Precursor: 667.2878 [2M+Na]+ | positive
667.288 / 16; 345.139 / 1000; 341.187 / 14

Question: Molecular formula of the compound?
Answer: C17H20F2N2O2
Question: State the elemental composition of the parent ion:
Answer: C34H40F4N4NaO4+
Question: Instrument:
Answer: Bruker timsTOF Pro 2
Question: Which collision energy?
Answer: 20 eV
Question: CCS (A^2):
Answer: 248.3
